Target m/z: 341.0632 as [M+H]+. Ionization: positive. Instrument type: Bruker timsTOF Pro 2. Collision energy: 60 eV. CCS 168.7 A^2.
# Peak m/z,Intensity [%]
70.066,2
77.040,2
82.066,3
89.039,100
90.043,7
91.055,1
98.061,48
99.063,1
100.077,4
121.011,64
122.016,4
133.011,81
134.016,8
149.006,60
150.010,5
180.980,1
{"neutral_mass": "340.0551", "precursor_ion": "C14H17N2O4S2+", "fragments": "133.011 C8H5S+, 100.077 C5H10NO+, 98.061 C5H8NO+", "formula": "C14H16N2O4S2", "rdbe": "8", "smiles": "CC1OCCN(S(=O)(=O)c2csc3ccccc23)C1C(N)=O"}
